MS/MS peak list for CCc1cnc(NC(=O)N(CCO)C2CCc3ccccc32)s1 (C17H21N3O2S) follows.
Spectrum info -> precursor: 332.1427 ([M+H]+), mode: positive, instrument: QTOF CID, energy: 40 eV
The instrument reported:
91.055=5 [C7H7+] 115.055=14 [C9H7+] 117.071=100 [C9H9+] 129.049=61 [C5H9N2S+] 155.028=27 [C6H7N2OS+]
CCS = 179.4
